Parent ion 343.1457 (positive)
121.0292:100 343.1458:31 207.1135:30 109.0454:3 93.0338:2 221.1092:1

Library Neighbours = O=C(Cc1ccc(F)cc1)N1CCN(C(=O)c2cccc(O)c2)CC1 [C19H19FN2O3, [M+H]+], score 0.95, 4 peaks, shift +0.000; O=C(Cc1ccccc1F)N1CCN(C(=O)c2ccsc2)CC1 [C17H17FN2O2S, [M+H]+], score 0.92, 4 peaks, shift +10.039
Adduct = [M+H]+
Formula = C19H19FN2O3
Groups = amide; phenol; benzene ring; piperazine; aryl fluoride
Smiles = O=C(Cc1ccccc1F)N1CCN(C(=O)c2cccc(O)c2)CC1
Name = 2-(2-fluorophenyl)-1-[4-(3-hydroxybenzoyl)piperazin-1-yl]ethan-1-one
Instrument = Bruker timsTOF Pro 2
Collision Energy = 20 eV
Ccs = 182.5
